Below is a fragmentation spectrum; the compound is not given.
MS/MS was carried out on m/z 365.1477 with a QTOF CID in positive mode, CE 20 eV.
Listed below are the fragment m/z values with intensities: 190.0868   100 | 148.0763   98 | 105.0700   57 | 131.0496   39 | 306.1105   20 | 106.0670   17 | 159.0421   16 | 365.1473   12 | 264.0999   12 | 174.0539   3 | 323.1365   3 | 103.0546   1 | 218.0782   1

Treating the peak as [M+H]+ leaves a neutral of 365.1477 - 1.0073 = 364.1404 Da.
Accurate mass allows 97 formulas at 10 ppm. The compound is C19H19F3N2O2 (+1.5 ppm, 10 rings plus double bonds).
What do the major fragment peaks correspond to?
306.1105 C17H15F3NO+, loss of C2H5NO
190.0868 C11H12NO2+, loss of C8H8F3N
174.0539 C10H8NO2+, loss of C9H12F3N
159.0421 C8H6F3+, loss of C11H14N2O2
131.0496 C9H7O+, loss of C10H13F3N2O
105.0700 C8H9+, loss of C11H11F3N2O2
Bond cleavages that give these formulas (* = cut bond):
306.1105 *C(CC(=O)NCc1ccc(C(F)(F)F)cc1)c1ccccc1
190.0868 *C(=O)CC(NC(C)=O)c1ccccc1
174.0539 *C(=O)CC(NC(*)=O)c1ccccc1
159.0421 *Cc1ccc(C(F)(F)F)cc1
Here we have 3-acetamido-3-phenyl-N-{[4-(trifluoromethyl)phenyl]methyl}propanamide, C19H19F3N2O2, whose SMILES is CC(=O)NC(CC(=O)NCc1ccc(C(F)(F)F)cc1)c1ccccc1.
